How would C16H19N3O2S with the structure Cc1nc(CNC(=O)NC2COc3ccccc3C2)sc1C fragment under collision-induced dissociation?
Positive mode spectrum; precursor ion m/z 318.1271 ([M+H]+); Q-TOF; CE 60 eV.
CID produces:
[
(70.9959 : 18),
(77.0394 : 3),
(79.0548 : 3),
(85.0114 : 11),
(86.0193 : 58),
(99.0269 : 4),
(103.0551 : 3),
(105.0703 : 10),
(126.0378 : 100)
]
